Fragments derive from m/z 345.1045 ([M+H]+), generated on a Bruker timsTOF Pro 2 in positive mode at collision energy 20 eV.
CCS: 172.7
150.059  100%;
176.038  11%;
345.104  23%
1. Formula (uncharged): C15H21ClN2O3S
2. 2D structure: CS(=O)(=O)C1CCN(C(=O)NCCCc2ccc(Cl)cc2)C1
